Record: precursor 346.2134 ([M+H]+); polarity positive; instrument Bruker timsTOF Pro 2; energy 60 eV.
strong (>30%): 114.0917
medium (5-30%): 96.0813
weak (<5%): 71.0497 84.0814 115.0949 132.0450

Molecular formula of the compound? C19H27N3O3
Report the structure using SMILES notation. O=C(CN1CCC(O)CC1)Nc1ccccc1C(=O)NC1CCCC1
